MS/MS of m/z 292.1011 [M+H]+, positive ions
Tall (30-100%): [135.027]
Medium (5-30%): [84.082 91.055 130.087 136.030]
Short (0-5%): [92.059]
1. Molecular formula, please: C15H17NO3S
2. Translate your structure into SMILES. O=C(O)C1CCCCN1C(=O)C1CSc2ccccc21
3. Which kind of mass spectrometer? Bruker timsTOF Pro 2
4. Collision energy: 40 eV
